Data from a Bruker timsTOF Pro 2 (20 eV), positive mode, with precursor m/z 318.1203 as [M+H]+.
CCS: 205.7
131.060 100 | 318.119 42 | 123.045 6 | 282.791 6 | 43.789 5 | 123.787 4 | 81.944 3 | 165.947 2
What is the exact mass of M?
317.1124
Which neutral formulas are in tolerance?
C14H15N5O4 (+2.0 ppm), C15H11N9 (-2.3 ppm), C12H25Cl2NO4 (-9.6 ppm); 47 CHNOPSFCl formulas within 10 ppm
Q: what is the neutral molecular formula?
C14H15N5O4
Structure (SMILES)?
O=C(O)C1COCCN1C(=O)Cc1ccc(-n2cnnn2)cc1
What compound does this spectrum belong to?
4-{2-[4-(1H-1,2,3,4-tetrazol-1-yl)phenyl]acetyl}morpholine-3-carboxylic acid
